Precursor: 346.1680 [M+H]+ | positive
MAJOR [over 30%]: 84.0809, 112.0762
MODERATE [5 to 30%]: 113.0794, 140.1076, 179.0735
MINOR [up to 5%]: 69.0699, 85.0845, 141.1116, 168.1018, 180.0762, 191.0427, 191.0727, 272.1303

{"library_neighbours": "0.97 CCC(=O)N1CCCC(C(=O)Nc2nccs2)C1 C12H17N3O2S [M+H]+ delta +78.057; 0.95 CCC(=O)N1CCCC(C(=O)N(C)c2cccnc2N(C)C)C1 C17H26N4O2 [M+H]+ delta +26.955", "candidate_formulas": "C12H23F4N5S (-0.9 ppm), C17H20FN5O2 (+1.8 ppm), C9H25ClFN9S (-5.5 ppm), C15H19F4N5 (+8.9 ppm), C19H23NO5 (+9.0 ppm); 50 CHNOPSFCl formulas within 10 ppm", "formula": "C17H20FN5O2", "fragments": "191.0727 C9H8FN4+, 179.0735 C8H8FN4+, 140.1076 C8H14NO+, 112.0762 C6H10NO+, 84.0809 C5H10N+", "diagnostic_ions": "84.0809 = tetrahydropyridinium (piperidine type)", "smiles": "CCC(=O)N1CCCC(C(=O)Nc2nc(-c3ccccc3F)n[nH]2)C1", "instrument": "Bruker timsTOF Pro 2", "collision_energy": "40 eV", "ccs": "178.3"}
